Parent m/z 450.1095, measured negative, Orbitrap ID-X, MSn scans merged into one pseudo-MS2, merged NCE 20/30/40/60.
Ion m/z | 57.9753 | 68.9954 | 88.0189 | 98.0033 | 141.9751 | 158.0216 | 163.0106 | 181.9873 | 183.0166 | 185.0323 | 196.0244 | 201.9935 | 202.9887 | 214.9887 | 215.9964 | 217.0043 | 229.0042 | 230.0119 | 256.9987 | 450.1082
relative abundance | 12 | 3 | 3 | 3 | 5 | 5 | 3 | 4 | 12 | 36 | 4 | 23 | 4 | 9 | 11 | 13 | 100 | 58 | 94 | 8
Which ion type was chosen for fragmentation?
[M-H]-
Precursor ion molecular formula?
C21H19F3N3O3S-
Product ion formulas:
229.0042 C9H4F3N2S-; 217.0043 C8H4F3N2S-; 201.9935 C8H3F3NS-; 185.0323 C8H4F3N2-; 57.9753 CNS-
State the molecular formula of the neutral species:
C21H20F3N3O3S
In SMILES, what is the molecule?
COc1cc2c(cc1OC)CN(C(=O)CSc1nc(C)cc(C(F)(F)F)c1C#N)CC2
